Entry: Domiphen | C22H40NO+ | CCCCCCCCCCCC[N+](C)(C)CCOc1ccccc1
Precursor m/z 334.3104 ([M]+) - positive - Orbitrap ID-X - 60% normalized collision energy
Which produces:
#Mass|I(rel)|Ion
121.0644|0.08|C8H9O+
103.0538|0.04|C8H7+
95.0488|0.06|C6H7O+
93.0695|0.08|C7H9+
91.0538|0.07|C7H7+
77.0382|0.04|C6H5+
72.0804|0.66|C4H10N+
71.0851|0.03|C5H11+
70.0648|0.05|C4H8N+
58.0648|1.00|C3H8N+
57.0696|0.15|C4H9+
46.0649|0.02|C2H8N+
44.0493|0.07|C2H6N+
43.0540|0.07|C3H7+
42.0337|0.05|C2H4N+
41.0384|0.07|C3H5+
